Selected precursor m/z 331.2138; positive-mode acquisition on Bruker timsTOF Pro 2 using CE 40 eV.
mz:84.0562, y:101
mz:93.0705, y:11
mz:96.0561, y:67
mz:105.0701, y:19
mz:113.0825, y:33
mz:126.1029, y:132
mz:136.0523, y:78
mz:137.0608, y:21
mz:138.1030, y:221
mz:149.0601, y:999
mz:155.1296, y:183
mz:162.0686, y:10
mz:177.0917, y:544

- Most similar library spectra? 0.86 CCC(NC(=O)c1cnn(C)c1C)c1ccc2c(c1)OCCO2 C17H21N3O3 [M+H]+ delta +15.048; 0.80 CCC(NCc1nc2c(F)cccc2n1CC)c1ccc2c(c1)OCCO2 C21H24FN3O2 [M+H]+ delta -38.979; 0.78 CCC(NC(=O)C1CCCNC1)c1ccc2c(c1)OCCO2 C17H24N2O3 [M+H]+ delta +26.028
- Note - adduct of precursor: [M+H]+
- Possible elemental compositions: C13H29F3N4S (+0.1 ppm), C17H31ClN2O2 (-2.7 ppm), C18H26N4O2 (+2.9 ppm), C15H27F5N2 (-8.8 ppm); 19 CHNOPSFCl formulas within 10 ppm
- What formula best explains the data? C18H26N4O2
- Major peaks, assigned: 177.0917 C11H13O2+; 155.1296 C7H15N4+; 149.0601 C9H9O2+; 138.1030 C7H12N3+; 126.1029 C6H12N3+
- What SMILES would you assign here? CCCn1c(C)nnc1CNC(CC)c1ccc2c(c1)OCCO2
